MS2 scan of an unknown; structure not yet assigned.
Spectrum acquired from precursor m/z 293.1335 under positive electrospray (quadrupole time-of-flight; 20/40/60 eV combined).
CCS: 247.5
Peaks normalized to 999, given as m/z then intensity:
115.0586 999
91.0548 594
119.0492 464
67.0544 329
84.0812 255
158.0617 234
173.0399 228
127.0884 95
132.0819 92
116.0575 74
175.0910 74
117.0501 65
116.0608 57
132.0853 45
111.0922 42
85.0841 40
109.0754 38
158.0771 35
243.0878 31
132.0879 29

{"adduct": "[M+H]+", "formula": "C15H20N2O2S", "groups": "urea; thioether; benzene ring", "smiles": "CSC1CCCC1NC(=O)NC1COc2ccccc21"}
